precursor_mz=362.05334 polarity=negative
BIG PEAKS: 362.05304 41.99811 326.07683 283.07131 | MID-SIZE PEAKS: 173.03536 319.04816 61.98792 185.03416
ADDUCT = [M-H]-
FORMULA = C16H14ClN3O5
PRECURSOR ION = C16H13ClN3O5-
GROUPS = amide; imide; benzene ring
NAME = TNF-alpha-IN-1
SMILES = O=C(CCl)NCc1cccc2c1C(=O)N(C1CCC(=O)NC1=O)C2=O
INSTRUMENT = Orbitrap ID-X
COLLISION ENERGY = NCE 15/20/60 merged
